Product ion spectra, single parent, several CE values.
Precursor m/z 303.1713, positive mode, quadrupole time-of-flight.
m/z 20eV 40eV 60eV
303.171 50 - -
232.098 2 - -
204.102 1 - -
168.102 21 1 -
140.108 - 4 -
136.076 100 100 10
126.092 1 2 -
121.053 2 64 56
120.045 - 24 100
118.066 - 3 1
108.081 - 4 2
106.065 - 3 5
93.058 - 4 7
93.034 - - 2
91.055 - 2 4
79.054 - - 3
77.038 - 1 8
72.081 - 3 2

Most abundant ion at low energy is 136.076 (C8H10NO+); at high energy it is 120.045 (C7H6NO+).
- Selected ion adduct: [M+H]+
- Annotate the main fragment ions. 168.102 C9H14NO2+, 136.076 C8H10NO+, 121.053 C7H7NO+, 120.045 C7H6NO+
- Give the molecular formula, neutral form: C17H22N2O3
- Identify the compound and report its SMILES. N1(c2ccccc2OC)CC(C(=O)N(C)C2CC2)CCC1=O
